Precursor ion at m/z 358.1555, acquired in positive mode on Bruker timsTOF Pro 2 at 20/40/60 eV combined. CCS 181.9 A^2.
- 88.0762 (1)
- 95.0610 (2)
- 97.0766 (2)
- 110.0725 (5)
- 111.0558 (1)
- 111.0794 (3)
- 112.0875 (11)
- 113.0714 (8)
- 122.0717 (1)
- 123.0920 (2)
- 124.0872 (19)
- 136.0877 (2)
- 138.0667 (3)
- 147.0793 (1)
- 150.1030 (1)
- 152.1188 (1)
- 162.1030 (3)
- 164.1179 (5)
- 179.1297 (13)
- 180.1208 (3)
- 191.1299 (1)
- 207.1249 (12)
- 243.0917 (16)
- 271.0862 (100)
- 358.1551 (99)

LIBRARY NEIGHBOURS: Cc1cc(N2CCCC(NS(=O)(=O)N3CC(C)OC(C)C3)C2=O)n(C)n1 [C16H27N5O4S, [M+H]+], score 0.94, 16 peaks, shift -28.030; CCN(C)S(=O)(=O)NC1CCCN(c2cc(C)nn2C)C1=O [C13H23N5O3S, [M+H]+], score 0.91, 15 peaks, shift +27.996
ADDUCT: [M+H]+
FORMULA: C14H23N5O4S
PRECURSOR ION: C14H24N5O4S+
NEUTRAL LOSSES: C4H9NO (morpholine) to 271.0862
RDBE: 6
SMILES: Cc1cc(N2CCCC(NS(=O)(=O)N3CCOCC3)C2=O)n(C)n1
